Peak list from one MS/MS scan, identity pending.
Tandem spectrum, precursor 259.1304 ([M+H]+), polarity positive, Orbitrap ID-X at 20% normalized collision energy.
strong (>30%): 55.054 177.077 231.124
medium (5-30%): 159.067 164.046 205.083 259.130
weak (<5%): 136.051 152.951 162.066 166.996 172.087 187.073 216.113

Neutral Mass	258.1229
Precursor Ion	C12H15N6O+
Fragments	205.083 C8H9N6O+, 187.073 C8H7N6+, 55.054 C4H7+
Formula	C12H14N6O
Groups	amide, pyridine
Smiles	C1(N(C)C(=O)c2ccc(-c3nn[nH]n3)cn2)CCC1
